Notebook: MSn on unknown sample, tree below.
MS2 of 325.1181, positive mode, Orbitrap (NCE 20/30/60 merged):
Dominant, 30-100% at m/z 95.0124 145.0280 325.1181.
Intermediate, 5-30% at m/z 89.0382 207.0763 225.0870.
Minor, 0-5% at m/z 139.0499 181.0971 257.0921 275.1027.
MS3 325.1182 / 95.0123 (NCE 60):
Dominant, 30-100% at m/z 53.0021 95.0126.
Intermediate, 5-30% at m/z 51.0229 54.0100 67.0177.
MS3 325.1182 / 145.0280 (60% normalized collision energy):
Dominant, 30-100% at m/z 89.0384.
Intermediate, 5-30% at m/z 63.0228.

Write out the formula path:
C18H17N2O4+, minus C13H14N2O2 gives C5H3O2+
C18H17N2O4+, minus C9H12N2O2 gives C9H5O2+
Precursor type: [M+H]+. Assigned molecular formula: C18H16N2O4. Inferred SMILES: O=C(c1ccco1)N1CCN(C(=O)c2cc3ccccc3o2)CC1. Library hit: 1-(1-benzofuran-2-ylcarbonyl)-4-(2-furoyl)piperazine.
